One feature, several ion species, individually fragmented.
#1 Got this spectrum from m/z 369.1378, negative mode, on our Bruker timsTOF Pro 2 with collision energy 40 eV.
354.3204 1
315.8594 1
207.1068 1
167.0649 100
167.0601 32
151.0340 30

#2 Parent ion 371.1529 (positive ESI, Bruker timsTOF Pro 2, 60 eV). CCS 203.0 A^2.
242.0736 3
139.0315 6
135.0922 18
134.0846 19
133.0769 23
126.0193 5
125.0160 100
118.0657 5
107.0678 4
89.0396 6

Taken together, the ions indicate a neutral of 370.1451 from 369.1378 as [M-H]-; 370.1456 from 371.1529 as [M+H]+.
Assigned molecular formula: C21H23ClN2O2
Identify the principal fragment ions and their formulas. from the [M+H]+ precursor, 135.0922 C8H11N2+; 134.0846 C8H10N2+; 133.0769 C8H9N2+; 125.0160 C7H6Cl+; 89.0396 C7H5+
Connectivity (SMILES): CC(=O)N1CCc2cc(NC(=O)C(c3ccc(Cl)cc3)C(C)C)ccc21
